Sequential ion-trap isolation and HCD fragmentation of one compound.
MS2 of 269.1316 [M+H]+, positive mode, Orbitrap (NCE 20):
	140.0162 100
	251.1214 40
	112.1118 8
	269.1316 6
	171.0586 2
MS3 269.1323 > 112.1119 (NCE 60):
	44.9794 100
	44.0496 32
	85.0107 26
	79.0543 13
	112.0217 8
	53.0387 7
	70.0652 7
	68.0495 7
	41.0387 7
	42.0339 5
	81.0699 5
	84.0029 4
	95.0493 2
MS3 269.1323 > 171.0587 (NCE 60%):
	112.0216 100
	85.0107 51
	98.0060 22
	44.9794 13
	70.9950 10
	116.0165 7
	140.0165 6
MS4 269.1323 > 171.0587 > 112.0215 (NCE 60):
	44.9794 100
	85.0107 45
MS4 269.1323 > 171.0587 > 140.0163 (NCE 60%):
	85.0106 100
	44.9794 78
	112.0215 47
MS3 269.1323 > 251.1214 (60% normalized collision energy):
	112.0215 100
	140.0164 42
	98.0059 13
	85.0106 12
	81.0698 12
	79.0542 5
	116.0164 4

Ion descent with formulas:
C13H21N2O2S+ -(C6H7NO2S)-> C7H14N+
C13H21N2O2S+ -(C6H10O)-> C7H11N2OS+ -(C2H5NO)-> C5H6NS+
C13H21N2O2S+ -(C6H10O)-> C7H11N2OS+ -(CH5N)-> C6H6NOS+
C13H21N2O2S+ -(H2O)-> C13H19N2OS+
- Determine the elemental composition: C13H20N2O2S
- Please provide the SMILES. CN(CC1(O)CCCC1)C(=O)CCc1cscn1
